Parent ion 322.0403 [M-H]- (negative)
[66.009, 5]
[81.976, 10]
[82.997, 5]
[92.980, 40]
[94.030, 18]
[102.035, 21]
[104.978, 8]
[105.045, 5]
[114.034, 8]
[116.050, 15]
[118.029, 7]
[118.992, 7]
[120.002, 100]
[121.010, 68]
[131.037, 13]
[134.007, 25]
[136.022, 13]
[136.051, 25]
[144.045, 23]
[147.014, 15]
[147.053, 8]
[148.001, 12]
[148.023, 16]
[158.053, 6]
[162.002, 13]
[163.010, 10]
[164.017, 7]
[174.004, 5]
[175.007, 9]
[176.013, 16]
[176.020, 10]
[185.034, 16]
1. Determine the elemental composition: C14H14ClN3O2S
2. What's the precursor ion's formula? C14H13ClN3O2S-
3. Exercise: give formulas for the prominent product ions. 148.023 C8H6NS-, 147.014 C8H5NS-, 136.051 C6H6N3O-, 134.007 C7H4NS-, 121.010 C7H5S-, 120.002 C7H4S-, 94.030 C5H4NO-, 92.980 C5HS-
4. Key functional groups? amide; thiophene; aryl chloride
5. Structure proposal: O=C(NCc1nc(C2CC2)no1)C1CC1c1ccc(Cl)s1
6. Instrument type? Bruker timsTOF Pro 2
7. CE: 60 eV
8. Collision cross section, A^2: 183.9
